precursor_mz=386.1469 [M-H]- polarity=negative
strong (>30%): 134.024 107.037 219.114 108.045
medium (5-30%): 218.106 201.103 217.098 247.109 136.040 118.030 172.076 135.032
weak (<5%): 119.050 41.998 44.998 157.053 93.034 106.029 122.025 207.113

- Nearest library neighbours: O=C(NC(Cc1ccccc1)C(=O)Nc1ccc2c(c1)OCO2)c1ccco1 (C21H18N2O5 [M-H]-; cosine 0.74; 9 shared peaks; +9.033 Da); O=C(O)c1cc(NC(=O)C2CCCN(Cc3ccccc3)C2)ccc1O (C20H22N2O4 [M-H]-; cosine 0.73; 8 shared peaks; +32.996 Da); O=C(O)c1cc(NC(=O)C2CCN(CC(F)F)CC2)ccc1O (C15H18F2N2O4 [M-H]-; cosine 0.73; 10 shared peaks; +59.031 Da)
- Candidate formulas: C18H21N5O5 (-0.2 ppm), C16H23F2N5O2S (+0.3 ppm), C15H27F2NO6S (+3.8 ppm), C15H28ClF2N3O2S (-4.4 ppm); 44 CHNOPSFCl formulas within 5 ppm
- Which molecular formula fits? C18H21N5O5
- Annotate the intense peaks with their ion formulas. 219.114 C12H15N2O2-, 218.106 C12H14N2O2-, 201.103 C12H13N2O-, 134.024 C7H4NO2-, 108.045 C6H6NO-
- Peaks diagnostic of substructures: 41.998 = cyanate
- Which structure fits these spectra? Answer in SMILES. Cc1noc(CNC(=O)N2CCC(C(=O)Nc3ccc4c(c3)OCO4)CC2)n1
- Instrument: Orbitrap ID-X
- Energy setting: NCE 60
